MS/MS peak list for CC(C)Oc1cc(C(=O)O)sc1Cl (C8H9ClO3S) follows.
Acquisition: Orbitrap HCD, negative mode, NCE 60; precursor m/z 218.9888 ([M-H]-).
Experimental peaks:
```text
mz[131.9436]=1000 (C4HClOS-)
mz[68.9800]=484
mz[84.9748]=132
mz[56.9800]=127
mz[132.9511]=127
mz[95.9670]=120 (C4OS-)
mz[96.9749]=88 (C4HOS-)
```
